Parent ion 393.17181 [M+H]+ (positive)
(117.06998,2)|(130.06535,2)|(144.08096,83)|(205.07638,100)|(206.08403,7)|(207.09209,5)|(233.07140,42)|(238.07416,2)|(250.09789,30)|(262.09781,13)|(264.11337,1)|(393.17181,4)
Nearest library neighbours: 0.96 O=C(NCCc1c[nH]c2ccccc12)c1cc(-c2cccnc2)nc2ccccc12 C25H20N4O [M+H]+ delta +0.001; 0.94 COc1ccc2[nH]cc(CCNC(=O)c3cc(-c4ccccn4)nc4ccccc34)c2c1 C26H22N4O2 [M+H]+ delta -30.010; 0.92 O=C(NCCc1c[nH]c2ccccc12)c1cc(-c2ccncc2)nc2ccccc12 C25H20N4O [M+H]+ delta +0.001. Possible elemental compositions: C12H27F3N6OS2 (+1.4 ppm), C25H20N4O (+2.1 ppm), C17H21F5N4O (+2.5 ppm); 56 CHNOPSFCl formulas within 5 ppm. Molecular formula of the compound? C25H20N4O. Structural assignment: O=C(NCCc1c[nH]c2ccccc12)c1cc(-c2ccccn2)nc2ccccc12. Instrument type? Orbitrap ID-X. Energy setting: 45% (normalized).
